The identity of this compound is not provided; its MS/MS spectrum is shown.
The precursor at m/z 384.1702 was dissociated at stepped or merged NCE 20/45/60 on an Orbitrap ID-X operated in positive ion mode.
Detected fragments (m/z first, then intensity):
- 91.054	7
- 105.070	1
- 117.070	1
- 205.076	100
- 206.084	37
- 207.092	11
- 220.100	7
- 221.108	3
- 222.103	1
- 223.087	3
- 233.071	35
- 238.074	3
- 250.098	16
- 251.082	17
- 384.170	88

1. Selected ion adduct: [M+H]+
2. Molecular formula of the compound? C24H21N3O2
3. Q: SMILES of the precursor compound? O=C(NC(CO)Cc1ccccc1)c1cc(-c2ccccn2)nc2ccccc12
